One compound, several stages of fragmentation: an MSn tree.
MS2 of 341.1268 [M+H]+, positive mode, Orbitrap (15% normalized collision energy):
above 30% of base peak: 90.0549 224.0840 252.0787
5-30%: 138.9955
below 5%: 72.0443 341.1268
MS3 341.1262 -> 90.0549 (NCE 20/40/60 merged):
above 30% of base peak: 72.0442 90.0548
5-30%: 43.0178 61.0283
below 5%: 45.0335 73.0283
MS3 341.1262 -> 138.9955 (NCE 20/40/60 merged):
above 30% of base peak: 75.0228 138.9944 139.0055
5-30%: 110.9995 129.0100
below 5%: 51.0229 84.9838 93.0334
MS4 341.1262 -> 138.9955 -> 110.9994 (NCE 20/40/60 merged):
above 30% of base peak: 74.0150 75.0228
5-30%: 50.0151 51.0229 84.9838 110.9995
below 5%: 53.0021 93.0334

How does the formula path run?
C16H22ClN2O4+ -(C13H14ClNO2)-> C3H8NO2+
C16H22ClN2O4+ -(C9H18N2O3)-> C7H4ClO+ -(CO)-> C6H4Cl+
Provide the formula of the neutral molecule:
C16H21ClN2O4
Structure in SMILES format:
CC(C)CC(NC(=O)c1ccc(Cl)cc1)C(=O)NCCC(=O)O
